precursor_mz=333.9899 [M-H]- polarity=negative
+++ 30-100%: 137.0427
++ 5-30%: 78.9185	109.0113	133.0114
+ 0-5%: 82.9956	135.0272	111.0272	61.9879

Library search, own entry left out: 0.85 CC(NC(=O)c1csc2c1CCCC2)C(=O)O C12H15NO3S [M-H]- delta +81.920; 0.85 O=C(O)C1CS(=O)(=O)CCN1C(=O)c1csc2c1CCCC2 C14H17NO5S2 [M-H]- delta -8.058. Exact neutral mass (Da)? 334.9979. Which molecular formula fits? C15H14BrNOS. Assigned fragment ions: 137.0427 C8H9S-, 109.0113 C6H5S-, 78.9185 Br-. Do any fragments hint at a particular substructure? 78.9185 = bromide. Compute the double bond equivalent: 9. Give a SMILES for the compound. O=C(Nc1ccc(Br)cc1)c1cc2c(s1)CCCC2. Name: N-(4-bromophenyl)-4,5,6,7-tetrahydro-1-benzothiophene-2-carboxamide. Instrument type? Orbitrap ID-X. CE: NCE 60%.
